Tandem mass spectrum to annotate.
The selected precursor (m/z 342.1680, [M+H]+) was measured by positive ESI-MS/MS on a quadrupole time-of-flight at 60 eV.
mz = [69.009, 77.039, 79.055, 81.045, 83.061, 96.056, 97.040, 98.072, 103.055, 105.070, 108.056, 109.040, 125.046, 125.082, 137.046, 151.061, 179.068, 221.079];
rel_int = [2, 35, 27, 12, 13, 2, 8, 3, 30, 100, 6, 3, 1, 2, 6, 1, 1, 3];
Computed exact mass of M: 341.1600. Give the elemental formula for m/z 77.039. C6H5+. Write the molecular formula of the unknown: C16H19N7O2. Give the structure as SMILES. Cc1nc(Cn2nnc(NC(=O)NC(C)c3ccccc3)c2C)no1.
